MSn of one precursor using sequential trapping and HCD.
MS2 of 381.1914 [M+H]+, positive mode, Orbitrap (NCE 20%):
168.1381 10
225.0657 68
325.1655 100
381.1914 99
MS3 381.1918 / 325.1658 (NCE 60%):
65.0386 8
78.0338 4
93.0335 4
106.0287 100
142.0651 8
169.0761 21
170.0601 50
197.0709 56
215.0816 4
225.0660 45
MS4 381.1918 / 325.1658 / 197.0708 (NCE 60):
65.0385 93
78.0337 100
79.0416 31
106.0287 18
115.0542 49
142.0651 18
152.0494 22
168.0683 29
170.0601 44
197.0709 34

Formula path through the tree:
C21H25N4O3+, minus C3H4O gives C18H21N4O2+, minus C6H12N2O gives C12H9N2O+
Give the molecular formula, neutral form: C21H24N4O3
Please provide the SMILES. CCC(=O)N1CCCN(C(=O)c2cccc(NC(=O)c3cccnc3)c2)CC1
